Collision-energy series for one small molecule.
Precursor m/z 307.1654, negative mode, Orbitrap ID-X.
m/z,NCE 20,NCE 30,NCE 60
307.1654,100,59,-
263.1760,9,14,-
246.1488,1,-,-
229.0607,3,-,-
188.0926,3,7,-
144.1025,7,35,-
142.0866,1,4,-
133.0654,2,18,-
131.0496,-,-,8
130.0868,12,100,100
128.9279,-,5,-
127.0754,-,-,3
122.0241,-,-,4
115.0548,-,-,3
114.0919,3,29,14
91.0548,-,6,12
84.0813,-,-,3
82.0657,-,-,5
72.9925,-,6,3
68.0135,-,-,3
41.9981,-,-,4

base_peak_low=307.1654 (C16H23N2O4-); base_peak_high=130.0868 (C6H12NO2-)
- Determine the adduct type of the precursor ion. [M-H]-
- What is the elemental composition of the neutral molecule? C16H24N2O4
- SMILES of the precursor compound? CC(C)CC(NC(=O)C(O)C(N)Cc1ccccc1)C(=O)O
- State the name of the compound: Bestatin
